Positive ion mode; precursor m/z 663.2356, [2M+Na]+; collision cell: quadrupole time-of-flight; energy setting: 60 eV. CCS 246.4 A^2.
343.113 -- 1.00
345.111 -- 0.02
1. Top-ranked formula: C13H24N2O3S2
2. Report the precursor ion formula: C26H48N4NaO6S4+
